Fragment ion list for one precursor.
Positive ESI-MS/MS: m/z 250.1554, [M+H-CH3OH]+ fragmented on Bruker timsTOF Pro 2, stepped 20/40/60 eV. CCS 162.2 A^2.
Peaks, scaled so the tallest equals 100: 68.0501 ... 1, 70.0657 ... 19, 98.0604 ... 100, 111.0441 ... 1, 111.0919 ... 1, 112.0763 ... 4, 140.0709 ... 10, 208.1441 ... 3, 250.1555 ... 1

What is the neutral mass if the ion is [M+H-CH3OH]+? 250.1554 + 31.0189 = 281.1743 Da.
10 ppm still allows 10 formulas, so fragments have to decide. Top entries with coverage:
C14H23N3O3 +1.4 ppm, 100%
C9H24ClN7O +4.5 ppm, 100%
C8H24N7O2P +5.1 ppm, 100%
Coverage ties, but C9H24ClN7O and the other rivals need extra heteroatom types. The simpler C14H23N3O3 is right (+1.4 ppm; RDBE 5).
Identify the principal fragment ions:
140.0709 C7H10NO2+, loss of C6H10N2
112.0763 C6H10NO+, loss of C7H10N2O
98.0604 C5H8NO+, loss of C8H12N2O
70.0657 C4H8N+, loss of C9H12N2O2; pyrrolinium (proline/pyrrolidine immonium)
Observed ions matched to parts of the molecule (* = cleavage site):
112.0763 *C1CCN(C(C)=O)C1
70.0657 *C1CCN(*)C1
So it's CCC(CC)(OC)c1noc(C2CCN(C(C)=O)C2)n1, which fits C14H23N3O3.
